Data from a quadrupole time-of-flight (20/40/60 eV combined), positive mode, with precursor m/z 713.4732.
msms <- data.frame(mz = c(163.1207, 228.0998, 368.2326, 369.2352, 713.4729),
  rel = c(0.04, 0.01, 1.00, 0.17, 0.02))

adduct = [2M+Na]+
neutral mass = 345.2416
formula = C20H31N3O2
fragments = 163.1207 C8H16N2Na+
rdbe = 7
smiles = CC(C)COc1ccccc1CNC(=O)N1CCC(N2CCCC2)C1
